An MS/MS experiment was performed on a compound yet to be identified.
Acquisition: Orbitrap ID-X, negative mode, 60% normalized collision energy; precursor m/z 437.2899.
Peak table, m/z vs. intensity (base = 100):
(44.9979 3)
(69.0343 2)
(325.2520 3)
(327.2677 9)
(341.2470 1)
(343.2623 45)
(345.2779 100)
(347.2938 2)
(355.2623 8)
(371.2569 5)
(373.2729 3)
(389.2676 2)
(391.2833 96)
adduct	[M+HCOO]-
formula	C24H40O4
smiles	C12(C)CCC(O)CC1CCC1C2CC(O)C2(C)C(C(C)CCC(=O)O)CCC12
name	Deoxycholic acid
main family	Hominidae
